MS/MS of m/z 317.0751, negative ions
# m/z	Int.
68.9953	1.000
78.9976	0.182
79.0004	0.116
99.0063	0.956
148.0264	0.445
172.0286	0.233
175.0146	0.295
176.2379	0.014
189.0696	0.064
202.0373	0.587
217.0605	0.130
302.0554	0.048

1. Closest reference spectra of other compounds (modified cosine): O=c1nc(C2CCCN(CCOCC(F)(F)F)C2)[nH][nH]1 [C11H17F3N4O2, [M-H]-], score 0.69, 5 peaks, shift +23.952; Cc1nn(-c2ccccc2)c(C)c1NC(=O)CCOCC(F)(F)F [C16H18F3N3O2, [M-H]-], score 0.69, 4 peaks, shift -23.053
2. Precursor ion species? [M-H]-
3. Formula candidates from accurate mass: C11H15F5N2OS (-0.5 ppm), C13H13F3N2O4 (-1.1 ppm), C15H17ClF2O3 (-3.3 ppm), C9H15N6O5P (-5.6 ppm), C22H10N2O (+9.6 ppm); 75 CHNOPSFCl formulas within 10 ppm
4. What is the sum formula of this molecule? C13H13F3N2O4
5. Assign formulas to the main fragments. 202.0373 C10H6N2O3-, 175.0146 C8H3N2O3-, 99.0063 C2H2F3O-, 79.0004 C2HF2O-, 68.9953 CF3-
6. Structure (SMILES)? Cn1c(=O)oc2cc(NC(=O)CCOCC(F)(F)F)ccc21
7. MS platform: Bruker timsTOF Pro 2
8. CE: 40 eV
9. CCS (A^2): 181.1
